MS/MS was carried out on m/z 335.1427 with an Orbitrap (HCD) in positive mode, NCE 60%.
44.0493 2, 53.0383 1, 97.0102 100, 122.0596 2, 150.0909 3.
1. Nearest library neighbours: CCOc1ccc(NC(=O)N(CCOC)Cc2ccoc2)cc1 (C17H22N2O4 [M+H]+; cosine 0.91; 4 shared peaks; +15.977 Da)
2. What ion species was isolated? [M+H]+
3. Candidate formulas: C12H25F2O6P (-0.8 ppm), C17H22N2O3S (+0.9 ppm), C12H17F3N6O2 (-3.2 ppm), C11H25Cl2FN4O2 (+4.7 ppm); 33 CHNOPSFCl formulas within 5 ppm
4. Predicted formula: C17H22N2O3S
5. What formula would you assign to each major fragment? 97.0102 C5H5S+
6. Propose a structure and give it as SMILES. CCOc1ccccc1NC(=O)N(CCOC)Cc1ccsc1
